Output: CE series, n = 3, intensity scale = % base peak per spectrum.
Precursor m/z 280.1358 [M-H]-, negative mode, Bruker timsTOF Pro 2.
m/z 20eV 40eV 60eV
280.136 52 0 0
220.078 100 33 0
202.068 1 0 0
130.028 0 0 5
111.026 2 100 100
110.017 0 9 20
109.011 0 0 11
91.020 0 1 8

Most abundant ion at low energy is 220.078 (C12H11FNO2-); at high energy it is 111.026 (C6H4FO-).
Fragments: 220.078 C12H11FNO2-, 111.026 C6H4FO-, 110.017 C6H3FO-, 109.011 C6H2FO-
Formula: C15H20FNO3
Smiles: CCCOC1CCCN(C(=O)c2cc(F)ccc2O)C1
